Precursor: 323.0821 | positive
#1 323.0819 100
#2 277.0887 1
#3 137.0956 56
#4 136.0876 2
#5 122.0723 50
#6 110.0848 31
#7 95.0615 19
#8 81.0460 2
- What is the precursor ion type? [M+H]+
- What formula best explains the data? C13H14N4O4S
- What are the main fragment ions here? 122.0723 C6H8N3+; 95.0615 C5H7N2+
- Rings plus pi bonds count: 9
- Write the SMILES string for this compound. O=[N+]([O-])c1ccc(S(=O)(=O)Nc2ccc(N(C)C)nc2)cc1
- Instrument: Bruker timsTOF Pro 2
- Which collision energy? stepped 20/40/60 eV
